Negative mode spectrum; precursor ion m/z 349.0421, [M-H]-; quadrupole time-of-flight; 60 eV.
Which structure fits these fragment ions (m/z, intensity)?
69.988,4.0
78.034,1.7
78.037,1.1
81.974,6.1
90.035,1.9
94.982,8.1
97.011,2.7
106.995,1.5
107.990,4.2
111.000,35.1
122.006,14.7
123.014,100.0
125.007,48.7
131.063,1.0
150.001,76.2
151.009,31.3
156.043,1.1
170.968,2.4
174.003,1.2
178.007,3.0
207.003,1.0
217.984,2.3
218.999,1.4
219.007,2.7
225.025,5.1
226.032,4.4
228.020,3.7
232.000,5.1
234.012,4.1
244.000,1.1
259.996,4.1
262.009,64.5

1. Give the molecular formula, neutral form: C16H15ClN2O3S
2. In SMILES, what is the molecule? c1cc(Cl)ccc1C(=O)Nc1sc2c(c1C(=O)O)CCN(C)C2
